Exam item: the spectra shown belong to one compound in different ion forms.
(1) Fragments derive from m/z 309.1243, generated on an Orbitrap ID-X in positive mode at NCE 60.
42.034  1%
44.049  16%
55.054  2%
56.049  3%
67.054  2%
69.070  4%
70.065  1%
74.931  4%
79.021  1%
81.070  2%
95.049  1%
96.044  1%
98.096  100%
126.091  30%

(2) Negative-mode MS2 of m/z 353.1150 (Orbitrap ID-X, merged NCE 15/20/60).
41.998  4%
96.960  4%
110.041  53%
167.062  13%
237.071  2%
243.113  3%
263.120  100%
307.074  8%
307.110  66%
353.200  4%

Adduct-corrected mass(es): 308.1170 from 309.1243 as [M+H]+, 308.1168 from 353.1150 as [M+HCOO]-.
Formula	C15H17FN2O4
Fragments	from the [M+HCOO]- precursor, 307.110 C15H16FN2O4-, 263.120 C14H16FN2O2-, 110.041 C6H5FN-, 41.998 CNO-
Smiles	O=C(CN1CCCCCC1=O)Nc1ccc(F)c(C(=O)O)c1
